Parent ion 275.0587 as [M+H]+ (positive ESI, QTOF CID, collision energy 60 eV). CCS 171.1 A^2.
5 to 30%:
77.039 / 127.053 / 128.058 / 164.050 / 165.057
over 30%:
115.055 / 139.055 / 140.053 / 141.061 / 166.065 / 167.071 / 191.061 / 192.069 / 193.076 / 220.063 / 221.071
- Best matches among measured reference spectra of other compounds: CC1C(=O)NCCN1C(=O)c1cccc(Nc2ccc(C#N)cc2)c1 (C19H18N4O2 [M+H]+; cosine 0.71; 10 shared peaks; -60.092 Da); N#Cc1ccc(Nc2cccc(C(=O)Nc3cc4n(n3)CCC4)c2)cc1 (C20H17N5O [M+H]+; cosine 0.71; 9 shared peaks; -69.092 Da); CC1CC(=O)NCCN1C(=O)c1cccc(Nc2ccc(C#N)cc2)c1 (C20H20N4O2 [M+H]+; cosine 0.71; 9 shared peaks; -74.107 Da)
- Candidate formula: C14H11ClN2O2
- Precursor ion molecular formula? C14H12ClN2O2+
- Key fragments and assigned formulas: 221.071 C14H9N2O+; 220.063 C14H8N2O+; 193.076 C13H9N2+; 192.069 C13H8N2+; 191.061 C13H7N2+; 115.055 C9H7+; 77.039 C6H5+
- Class-specific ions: 77.039 = phenyl
- Can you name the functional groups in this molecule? carboxylic acid, benzene ring, aryl chloride
- What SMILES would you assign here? c1cnc(C(C)=Cc2cccc(C(=O)O)c2Cl)cn1
- Molecule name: 2-chloro-3-[2-(pyrazin-2-yl)prop-1-en-1-yl]benzoic acid
